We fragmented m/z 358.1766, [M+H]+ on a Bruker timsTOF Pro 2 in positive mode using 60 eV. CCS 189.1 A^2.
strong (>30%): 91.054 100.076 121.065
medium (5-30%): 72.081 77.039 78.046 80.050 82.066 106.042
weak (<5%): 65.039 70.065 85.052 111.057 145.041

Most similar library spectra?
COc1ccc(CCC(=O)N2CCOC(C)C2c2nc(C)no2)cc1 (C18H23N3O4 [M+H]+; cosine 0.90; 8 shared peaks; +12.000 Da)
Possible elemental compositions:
C19H23N3O4 (+1.3 ppm), C14H32ClN3OS2 (+5.0 ppm), C16H24F5NO2 (-9.5 ppm); 55 CHNOPSFCl formulas within 10 ppm
Anyone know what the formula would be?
C19H23N3O4
Which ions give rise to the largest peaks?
121.065 C8H9O+, 100.076 C5H10NO+, 91.054 C7H7+
Are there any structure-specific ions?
100.076 = methylene-morpholinium, 91.054 = benzyl/tropylium, 77.039 = phenyl
Which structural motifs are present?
amide; methoxy; benzene ring; morpholine
Structure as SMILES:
C(C(=O)N1CCOC(C)C1c1nc(C2CC2)no1)c1cccc(OC)c1
Identity:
1-[(2R,3S)-3-(3-cyclopropyl-1,2,4-oxadiazol-5-yl)-2-methylmorpholin-4-yl]-2-(3-methoxyphenyl)ethan-1-one
